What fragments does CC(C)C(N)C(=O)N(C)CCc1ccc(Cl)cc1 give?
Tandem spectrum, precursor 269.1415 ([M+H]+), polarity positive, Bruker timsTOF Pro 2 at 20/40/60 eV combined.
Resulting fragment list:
strong (>30%): 72.0815 103.0548 139.0314 170.0737
medium (5-30%): 77.0393 269.1422
